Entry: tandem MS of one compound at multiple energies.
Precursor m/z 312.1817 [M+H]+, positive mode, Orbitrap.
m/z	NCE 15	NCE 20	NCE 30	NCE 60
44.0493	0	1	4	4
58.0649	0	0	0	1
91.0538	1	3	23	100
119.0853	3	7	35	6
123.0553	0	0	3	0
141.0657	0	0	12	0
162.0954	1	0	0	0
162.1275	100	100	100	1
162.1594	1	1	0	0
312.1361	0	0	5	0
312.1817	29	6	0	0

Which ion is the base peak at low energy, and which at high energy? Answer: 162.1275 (C11H16N+) and 91.0538 (C7H7+), respectively.
Main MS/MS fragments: 162.1275 C11H16N+, 119.0853 C9H11+, 91.0538 C7H7+. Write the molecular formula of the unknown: C17H21N5O. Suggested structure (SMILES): CC(CN(C)Cc1nnc2c(=O)n(C)ccn12)c1ccccc1.
